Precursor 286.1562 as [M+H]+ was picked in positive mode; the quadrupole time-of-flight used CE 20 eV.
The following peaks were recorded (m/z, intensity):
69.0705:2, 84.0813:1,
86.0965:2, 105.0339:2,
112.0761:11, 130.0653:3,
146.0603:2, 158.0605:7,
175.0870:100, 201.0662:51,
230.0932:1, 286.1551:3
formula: C16H19N3O2
smiles: CCC1CCN1C(=O)NCc1cc(-c2ccccc2)on1
name: 2-ethyl-N-[(5-phenyl-1,2-oxazol-3-yl)methyl]azetidine-1-carboxamide
